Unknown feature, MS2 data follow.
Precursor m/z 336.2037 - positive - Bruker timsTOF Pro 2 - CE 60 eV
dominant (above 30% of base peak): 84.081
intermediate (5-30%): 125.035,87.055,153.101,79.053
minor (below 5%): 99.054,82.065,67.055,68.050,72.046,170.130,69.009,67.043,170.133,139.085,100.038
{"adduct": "[M+H]+", "neutral_mass": "335.1957", "precursor_ion": "C16H26N5O3+", "fragments": "125.035 C5H5N2O2+, 87.055 C3H7N2O+, 84.081 C5H10N+", "diagnostic_ions": "84.081 = tetrahydropyridinium (piperidine type)", "formula": "C16H25N5O3", "rdbe": "7", "groups": "amide; urea; piperidine", "smiles": "CC(C)c1noc(CCC(=O)N2CCCC(N3CCNC3=O)C2)n1", "name": "1-(1-{3-[3-(propan-2-yl)-1,2,4-oxadiazol-5-yl]propanoyl}piperidin-3-yl)imidazolidin-2-one"}
